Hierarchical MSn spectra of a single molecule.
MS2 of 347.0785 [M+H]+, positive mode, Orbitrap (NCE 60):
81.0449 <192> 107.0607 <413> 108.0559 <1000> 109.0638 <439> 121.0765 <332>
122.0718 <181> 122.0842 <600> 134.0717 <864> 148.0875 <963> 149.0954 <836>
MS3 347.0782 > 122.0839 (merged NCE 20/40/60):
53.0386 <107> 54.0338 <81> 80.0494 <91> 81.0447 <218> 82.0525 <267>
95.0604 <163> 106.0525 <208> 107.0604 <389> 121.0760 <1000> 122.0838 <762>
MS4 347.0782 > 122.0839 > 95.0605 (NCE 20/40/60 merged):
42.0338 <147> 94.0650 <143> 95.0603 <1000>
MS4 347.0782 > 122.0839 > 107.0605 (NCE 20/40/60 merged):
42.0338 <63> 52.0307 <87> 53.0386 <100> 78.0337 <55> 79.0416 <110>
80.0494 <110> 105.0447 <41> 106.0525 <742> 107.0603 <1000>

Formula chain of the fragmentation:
C13H14F3N4O2S+ -(C6H4F3N2O2S)-> C7H10N2+ -(C2H3)-> C5H7N2+
C13H14F3N4O2S+ -(C6H4F3N2O2S)-> C7H10N2+ -(CH3)-> C6H7N2+
What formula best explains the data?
C13H13F3N4O2S
Give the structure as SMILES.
S(=O)(=O)(Nc1cnc(CC2CC2)nc1)c1c[nH]c(C(F)(F)F)c1
